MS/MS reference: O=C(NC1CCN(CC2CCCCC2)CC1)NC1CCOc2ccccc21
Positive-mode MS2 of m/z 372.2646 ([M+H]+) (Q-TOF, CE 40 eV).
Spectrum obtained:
"Ion m/z","RelativeIntensity","Annotation"
"84.0817","3","C5H10N+"
"97.1019","3","C7H13+"
"98.0973","27","C6H12N+"
"105.0704","24","C8H9+"
"126.1281","3","C8H16N+"
"127.0871","6","C6H11N2O+"
"133.0653","100","C9H9O+"
"180.1754","96","C12H22N+"
"197.2019","19","C12H25N2+"
"223.1813","46","C13H23N2O+"
"240.2077","6","C13H26N3O+"
"372.2656","14","C22H34N3O2+"
